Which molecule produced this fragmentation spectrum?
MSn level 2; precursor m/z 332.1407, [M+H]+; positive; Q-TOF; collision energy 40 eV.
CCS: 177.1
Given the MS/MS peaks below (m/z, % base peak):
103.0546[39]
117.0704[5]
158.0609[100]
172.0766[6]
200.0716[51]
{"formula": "C17H18FN3O3", "smiles": "NC(=O)C1CC(F)CN1C(=O)CCc1ncc(-c2ccccc2)o1"}
